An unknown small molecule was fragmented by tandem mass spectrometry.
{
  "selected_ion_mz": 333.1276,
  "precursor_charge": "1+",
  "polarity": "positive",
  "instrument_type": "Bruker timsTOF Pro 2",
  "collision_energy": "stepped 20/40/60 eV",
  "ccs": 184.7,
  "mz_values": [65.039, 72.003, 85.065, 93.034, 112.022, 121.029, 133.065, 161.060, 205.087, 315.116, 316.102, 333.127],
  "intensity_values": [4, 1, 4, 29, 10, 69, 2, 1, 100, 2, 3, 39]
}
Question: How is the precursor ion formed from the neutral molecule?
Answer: [M+H]+
Question: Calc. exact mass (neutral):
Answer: 332.1195
Question: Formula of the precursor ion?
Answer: C17H21N2O3S+
Question: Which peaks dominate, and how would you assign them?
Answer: 205.087 C12H13O3+, 121.029 C7H5O2+, 93.034 C6H5O+
Question: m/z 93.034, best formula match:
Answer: C6H5O+
Question: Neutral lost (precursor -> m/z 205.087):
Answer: C5H8N2S
Question: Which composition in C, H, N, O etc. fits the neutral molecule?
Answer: C17H20N2O3S
Question: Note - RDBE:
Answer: 9
Question: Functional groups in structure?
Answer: amide; benzene ring; thiazole
Question: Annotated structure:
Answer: Cc1csc(CNC(=O)c2cccc(OCC3CCCO3)c2)n1
Question: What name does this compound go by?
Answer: N-[(4-methyl-1,3-thiazol-2-yl)methyl]-3-[(oxolan-2-yl)methoxy]benzamide
